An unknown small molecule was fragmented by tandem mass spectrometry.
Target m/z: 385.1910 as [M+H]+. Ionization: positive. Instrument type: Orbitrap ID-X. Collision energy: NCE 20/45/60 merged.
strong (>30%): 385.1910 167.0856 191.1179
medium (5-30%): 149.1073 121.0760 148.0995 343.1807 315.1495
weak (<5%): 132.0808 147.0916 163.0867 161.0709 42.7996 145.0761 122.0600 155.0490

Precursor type [M+H]+; M(neutral) = 385.1910 - 1.0073 = 384.1837 Da.
For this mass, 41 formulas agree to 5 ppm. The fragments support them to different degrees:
C25H24N2O2 -0.1 ppm, 99%
C16H26FN6O2P -0.4 ppm, 99%
C15H22F2N8O2 +0.9 ppm, 99%
C18H21FN8O +3.9 ppm, 99%
Tie-break: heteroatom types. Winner C25H24N2O2 (-0.1 ppm, RDBE 15); runner-up C15H22F2N8O2 needs more element kinds.
Proposed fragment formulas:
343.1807 C23H23N2O+, loss of ketene (C2H2O)
315.1495 C21H19N2O+, loss of C4H6O
191.1179 C11H15N2O+, loss of C14H10O
167.0856 C13H11+, loss of C12H14N2O2
149.1073 C9H13N2+, loss of C16H12O2
148.0995 C9H12N2+, loss of C16H13O2
147.0916 C9H11N2+, loss of C16H14O2
132.0808 C9H10N+, loss of C16H15NO2
121.0760 C7H9N2+, loss of C18H16O2
Give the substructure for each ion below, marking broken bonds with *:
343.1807 *N1CCCc2cc(NC(=O)Cc3ccc(-c4ccccc4)cc3)ccc21
191.1179 *Nc1ccc2c(c1)CCCN2C(C)=O
167.0856 *Cc1ccc(-c2ccccc2)cc1
149.1073 *Nc1ccc2c(c1)CCCN2*
We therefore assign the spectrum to c1ccc(-c2ccc(CC(=O)Nc3ccc4c(c3)CCCN4C(C)=O)cc2)cc1, a compound of formula C25H24N2O2.
